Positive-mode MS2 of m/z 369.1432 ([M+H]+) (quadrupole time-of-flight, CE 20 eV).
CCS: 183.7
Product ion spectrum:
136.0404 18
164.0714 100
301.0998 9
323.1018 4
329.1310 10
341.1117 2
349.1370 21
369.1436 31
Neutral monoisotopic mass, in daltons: 368.1348
State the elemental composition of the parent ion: C18H20F3N2O3+
Top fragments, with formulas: 349.1370 C18H19F2N2O3+; 329.1310 C18H18FN2O3+; 323.1018 C16H14F3N2O2+; 301.0998 C16H14FN2O3+
What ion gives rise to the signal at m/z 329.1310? C18H18FN2O3+
Which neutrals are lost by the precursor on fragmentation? FH (hydrogen fluoride) to 349.1370, C2H6O (ethanol) to 323.1018
What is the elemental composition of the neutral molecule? C18H19F3N2O3
How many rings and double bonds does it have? 9
List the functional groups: amide; benzene ring; pyridine; trifluoromethyl
Annotation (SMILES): CCOc1ccc(NC(=O)c2ccc(C)nc2OCC)c(C(F)(F)F)c1
